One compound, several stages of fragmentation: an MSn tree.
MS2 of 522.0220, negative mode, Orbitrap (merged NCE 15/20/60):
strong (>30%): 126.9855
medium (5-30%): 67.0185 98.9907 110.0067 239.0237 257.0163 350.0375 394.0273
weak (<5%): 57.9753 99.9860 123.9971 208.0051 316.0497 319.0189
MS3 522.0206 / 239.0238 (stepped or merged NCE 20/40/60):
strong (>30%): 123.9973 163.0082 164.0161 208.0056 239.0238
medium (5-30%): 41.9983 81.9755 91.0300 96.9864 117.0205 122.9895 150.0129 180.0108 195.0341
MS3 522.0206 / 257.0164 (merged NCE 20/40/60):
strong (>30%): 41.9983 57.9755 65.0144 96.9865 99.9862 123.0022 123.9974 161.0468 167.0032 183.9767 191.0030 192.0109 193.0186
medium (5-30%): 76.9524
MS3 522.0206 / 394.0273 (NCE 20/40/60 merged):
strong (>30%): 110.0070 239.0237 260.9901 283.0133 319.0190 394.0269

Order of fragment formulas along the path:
C19H16N5O7S3-, minus C5H4O2S gives C14H12N5O5S2-
adduct	[M-H]-
formula	C19H17N5O7S3
class	Organoheterocyclic compounds > Lactams > Beta lactams
smiles	CON=C(C(=O)NC1C(=O)N2C(C(=O)O)=C(CSC(=O)c3ccco3)CSC12)c1csc(N)n1
name	Ceftiofur
